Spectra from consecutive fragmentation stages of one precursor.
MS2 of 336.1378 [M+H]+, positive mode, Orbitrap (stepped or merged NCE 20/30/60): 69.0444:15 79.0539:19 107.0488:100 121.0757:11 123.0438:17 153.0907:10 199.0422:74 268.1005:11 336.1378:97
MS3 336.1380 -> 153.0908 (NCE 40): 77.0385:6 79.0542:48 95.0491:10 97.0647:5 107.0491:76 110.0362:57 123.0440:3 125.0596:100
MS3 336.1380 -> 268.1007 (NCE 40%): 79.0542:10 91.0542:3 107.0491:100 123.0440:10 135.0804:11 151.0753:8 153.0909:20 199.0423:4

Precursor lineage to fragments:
C16H22N3O3S+ -(C3H4N2)-> C13H18NO3S+
Formula	C16H21N3O3S
Smiles	C(C)Oc1ccc(S(=O)(=O)N2CCCC2c2ncc[nH]2)c(C)c1
